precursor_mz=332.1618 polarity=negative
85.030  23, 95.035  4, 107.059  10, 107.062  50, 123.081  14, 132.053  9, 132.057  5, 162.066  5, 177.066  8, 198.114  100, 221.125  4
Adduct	[M-H]-
Neutral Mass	333.1689
Formula	C17H23N3O4
Precursor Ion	C17H22N3O4-
Smiles	C1(c2cc(C(=O)N3CCC(C4CCC(C(=O)O)O4)CC3)n[nH]2)CC1
Instrument	Bruker timsTOF Pro 2
Collision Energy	60 eV
Ccs	184.1
